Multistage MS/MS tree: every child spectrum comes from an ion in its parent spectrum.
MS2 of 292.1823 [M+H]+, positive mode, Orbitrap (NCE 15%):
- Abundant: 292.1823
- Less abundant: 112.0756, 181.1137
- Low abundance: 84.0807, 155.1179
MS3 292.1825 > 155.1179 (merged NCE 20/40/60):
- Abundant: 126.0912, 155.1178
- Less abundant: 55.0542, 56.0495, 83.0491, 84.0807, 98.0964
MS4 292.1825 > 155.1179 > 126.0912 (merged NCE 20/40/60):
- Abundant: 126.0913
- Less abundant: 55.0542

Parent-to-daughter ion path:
C16H23FN3O+ -(C8H8FN)-> C8H15N2O+ -(CH3N)-> C7H12NO+
Empirical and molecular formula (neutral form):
C16H22FN3O
Can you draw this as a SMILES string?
c1cccc(N2CCN(C(=O)C3(C)CCNC3)CC2)c1F
